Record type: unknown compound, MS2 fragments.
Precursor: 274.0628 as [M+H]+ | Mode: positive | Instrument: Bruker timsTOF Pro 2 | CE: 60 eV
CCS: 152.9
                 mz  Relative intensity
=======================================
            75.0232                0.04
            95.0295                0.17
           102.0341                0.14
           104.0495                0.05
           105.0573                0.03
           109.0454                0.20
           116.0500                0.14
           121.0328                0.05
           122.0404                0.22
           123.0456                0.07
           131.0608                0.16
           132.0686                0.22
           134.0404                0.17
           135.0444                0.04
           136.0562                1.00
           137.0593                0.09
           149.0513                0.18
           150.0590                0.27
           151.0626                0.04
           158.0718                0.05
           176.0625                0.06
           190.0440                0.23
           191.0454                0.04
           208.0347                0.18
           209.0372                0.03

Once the [M+H]+ adduct is accounted for, M = 274.0628 - 1.0073 = 273.0555 Da.
Mass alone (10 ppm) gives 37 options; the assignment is C11H10F3N3S, error +2.8 ppm, RDBE 7.
Candidate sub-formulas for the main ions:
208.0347 C9H7FN3S+, loss of C2H4F2
190.0440 C9H8N3S+, loss of C2H3F3
176.0625 C9H7FN3+, loss of C2H4F2S
109.0454 C7H6F+, loss of C4H5F2N3S; fluorobenzyl
95.0295 C6H4F+, loss of C5H7F2N3S
Give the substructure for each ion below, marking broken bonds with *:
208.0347 *Sc1nnc(-c2ccccc2F)n1C
190.0440 *Sc1nnc(-c2ccccc2*)n1C
176.0625 *c1nnc(-c2ccccc2F)n1C
95.0295 *c1ccccc1F
Verdict: Cn1c(SCC(F)F)nnc1-c1ccccc1F (formula C11H10F3N3S).
